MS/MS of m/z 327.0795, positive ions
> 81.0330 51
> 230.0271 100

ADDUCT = [M+H]+
CANDIDATE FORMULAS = C15H16FO5P (+0.9 ppm), C17H14N2O3S (-0.9 ppm), C12H21Cl2N2O2P (+1.4 ppm), C10H16F5O4P (+4.9 ppm); 44 CHNOPSFCl formulas within 5 ppm
FORMULA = C17H14N2O3S
RDBE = 12
SMILES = O=C(NCc1ccco1)c1cccc(NC(=O)c2cccs2)c1
INSTRUMENT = Orbitrap ID-X
COLLISION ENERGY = 30% (normalized)
